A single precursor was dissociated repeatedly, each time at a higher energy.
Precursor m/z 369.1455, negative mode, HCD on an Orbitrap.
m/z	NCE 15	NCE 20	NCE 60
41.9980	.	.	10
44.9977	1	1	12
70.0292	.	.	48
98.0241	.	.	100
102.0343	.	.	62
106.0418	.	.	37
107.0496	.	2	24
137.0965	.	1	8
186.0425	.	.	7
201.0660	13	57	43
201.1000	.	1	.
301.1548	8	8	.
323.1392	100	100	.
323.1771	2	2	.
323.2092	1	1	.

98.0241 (C4H4NO2-) becomes the base peak at high energy, while 323.1392 (C19H19N2O3-) holds that role at low energy.
Question: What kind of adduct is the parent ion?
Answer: [M+HCOO]-
Question: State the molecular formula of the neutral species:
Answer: C19H20N2O3
Question: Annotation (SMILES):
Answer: COc1ccc(CC(C)(O)CNC(=O)c2cccc(C#N)c2)cc1
